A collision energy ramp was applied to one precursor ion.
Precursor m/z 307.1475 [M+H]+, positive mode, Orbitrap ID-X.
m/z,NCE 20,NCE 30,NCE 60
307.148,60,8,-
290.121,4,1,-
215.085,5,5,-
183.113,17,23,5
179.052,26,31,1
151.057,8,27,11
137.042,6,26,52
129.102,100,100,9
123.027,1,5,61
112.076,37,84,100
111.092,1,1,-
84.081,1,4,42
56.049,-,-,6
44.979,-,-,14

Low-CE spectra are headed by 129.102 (C6H13N2O+); high-CE spectra are headed by 112.076 (C6H10NO+).
Main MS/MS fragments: 183.113 C9H15N2O2+, 179.052 C10H11OS+, 151.057 C9H11S+, 137.042 C8H9S+, 129.102 C6H13N2O+, 123.027 C7H7S+, 112.076 C6H10NO+, 84.081 C5H10N+. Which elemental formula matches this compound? C16H22N2O2S. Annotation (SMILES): Cc1ccc(SCCC(=O)N2CCC(C(N)=O)CC2)cc1.
